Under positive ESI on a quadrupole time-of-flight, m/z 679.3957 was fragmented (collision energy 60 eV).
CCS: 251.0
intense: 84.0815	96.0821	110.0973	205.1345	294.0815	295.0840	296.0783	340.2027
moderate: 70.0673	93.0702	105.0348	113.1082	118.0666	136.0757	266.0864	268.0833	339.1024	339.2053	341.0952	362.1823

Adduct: [2M+H]+
Formula: C20H25N3O2
Name: N-[8-(4-cyanobutanoyl)-8-azabicyclo[3.2.1]octan-3-yl]-N-methylbenzamide
Smiles: CN(C(=O)c1ccccc1)C1CC2CCC(C1)N2C(=O)CCCC#N
